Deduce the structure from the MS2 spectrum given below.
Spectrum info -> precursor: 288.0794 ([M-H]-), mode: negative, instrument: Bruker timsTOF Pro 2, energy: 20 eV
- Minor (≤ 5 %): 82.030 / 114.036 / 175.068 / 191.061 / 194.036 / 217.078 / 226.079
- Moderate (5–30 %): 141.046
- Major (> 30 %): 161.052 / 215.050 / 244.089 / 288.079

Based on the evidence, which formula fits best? C14H12FN3O3
Candidate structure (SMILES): O=C(NC1(C(=O)O)CC1)c1ccc(-n2cccn2)c(F)c1
